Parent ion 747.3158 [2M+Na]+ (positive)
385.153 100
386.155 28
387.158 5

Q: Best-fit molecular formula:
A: C22H22N2O3
Q: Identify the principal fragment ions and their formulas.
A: 385.153 C22H22N2NaO3+
Q: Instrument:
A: Bruker timsTOF Pro 2
Q: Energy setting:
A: 40 eV
Q: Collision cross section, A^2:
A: 269.8
